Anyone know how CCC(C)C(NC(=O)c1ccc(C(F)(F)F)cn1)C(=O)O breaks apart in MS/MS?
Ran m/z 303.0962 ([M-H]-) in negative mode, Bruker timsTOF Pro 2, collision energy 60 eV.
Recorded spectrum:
strong (>30%): 76.018 [C5H2N-] 86.002 [C6N-] 106.009 [C6HFN-] 126.015 [C6H2F2N-]
medium (5-30%): 68.995 [CF3-] 78.997 99.005 146.022 [C6H3F3N-]
weak (<5%): 100.000 108.024 [C6H3FN-] 114.015 134.030 161.033 [C6H4F3N2-]
